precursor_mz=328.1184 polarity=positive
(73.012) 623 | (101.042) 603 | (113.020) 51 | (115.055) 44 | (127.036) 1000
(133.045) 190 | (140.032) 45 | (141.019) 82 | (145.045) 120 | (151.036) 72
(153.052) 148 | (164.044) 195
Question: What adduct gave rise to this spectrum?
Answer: [M+H]+
Question: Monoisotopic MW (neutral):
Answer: 327.1105
Question: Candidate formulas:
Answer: C18H17NO5 (+1.4 ppm), C16H19F2NO2S (+2.0 ppm), C16H22FNOS2 (-4.8 ppm); 54 CHNOPSFCl formulas within 10 ppm
Question: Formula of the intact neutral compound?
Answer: C16H19F2NO2S
Question: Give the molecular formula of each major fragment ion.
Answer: 164.044 C10H6F2+; 153.052 C9H7F2+; 151.036 C9H5F2+; 145.045 C10H6F+; 133.045 C9H6F+; 127.036 C7H5F2+; 101.042 C5H9S+; 73.012 C3H5S+
Question: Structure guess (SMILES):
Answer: CSC1(C(=O)NC2CCOC2c2ccc(F)c(F)c2)CCC1
Question: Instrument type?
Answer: Bruker timsTOF Pro 2
Question: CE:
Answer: 60 eV
Question: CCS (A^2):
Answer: 173.6
